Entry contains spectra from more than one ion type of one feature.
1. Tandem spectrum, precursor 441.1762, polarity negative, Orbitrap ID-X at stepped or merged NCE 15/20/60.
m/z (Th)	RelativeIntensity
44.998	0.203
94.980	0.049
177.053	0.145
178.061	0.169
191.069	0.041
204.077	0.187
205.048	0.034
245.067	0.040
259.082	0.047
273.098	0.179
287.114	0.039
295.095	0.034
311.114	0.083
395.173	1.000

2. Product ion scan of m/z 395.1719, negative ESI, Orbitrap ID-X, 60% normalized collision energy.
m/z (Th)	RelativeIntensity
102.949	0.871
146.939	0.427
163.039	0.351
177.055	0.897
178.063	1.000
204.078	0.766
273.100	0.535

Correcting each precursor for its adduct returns 396.1780 from 441.1762 as [M+HCOO]-, 396.1792 from 395.1719 as [M-H]-.
{"formula": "C21H24N4O4", "fragments": "from the [M-H]- precursor, 273.100 C13H13N4O3-, 204.078 C10H10N3O2-, 178.063 C8H8N3O2-", "smiles": "Cn1c(=O)c2cc(C(=O)NCc3ccccc3)n(CC3CCCO3)c2n(C)c1=O"}
